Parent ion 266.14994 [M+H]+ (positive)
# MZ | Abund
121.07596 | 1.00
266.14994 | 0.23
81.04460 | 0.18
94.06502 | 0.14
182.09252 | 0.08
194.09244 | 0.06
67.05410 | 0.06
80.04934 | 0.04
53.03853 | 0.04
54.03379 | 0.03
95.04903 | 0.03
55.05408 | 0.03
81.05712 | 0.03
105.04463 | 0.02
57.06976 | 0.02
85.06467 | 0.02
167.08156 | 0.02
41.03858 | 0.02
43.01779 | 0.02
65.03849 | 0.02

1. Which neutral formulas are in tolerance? C13H19N3O3 (+0.1 ppm), C11H21F2N3S (+0.9 ppm), C8H20ClN7O (+3.3 ppm), C7H20N7O2P (+4.0 ppm), C10H20FN3O4 (-4.2 ppm)
2. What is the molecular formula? C13H19N3O3
3. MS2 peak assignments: 194.09244 C9H12N3O2+; 182.09252 C8H12N3O2+; 121.07596 C7H9N2+; 94.06502 C6H8N+; 81.04460 C4H5N2+; 80.04934 C5H6N+; 67.05410 C5H7+; 53.03853 C4H5+
4. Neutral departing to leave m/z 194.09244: C4H8O
5. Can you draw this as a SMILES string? O=C(NOC1CCOCC1)C1CCCc2ccnn21
6. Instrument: Orbitrap ID-X, MSn scans merged into one pseudo-MS2
7. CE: NCE 20/30/40/60 merged
